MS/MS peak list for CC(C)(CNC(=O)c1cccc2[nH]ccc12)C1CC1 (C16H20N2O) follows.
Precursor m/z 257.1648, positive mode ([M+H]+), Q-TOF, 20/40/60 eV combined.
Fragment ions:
tall (over 30%): 116.050	144.045
medium (5 to 30%): 89.039	118.065	161.071	257.165
short (up to 5%): 91.054	173.072
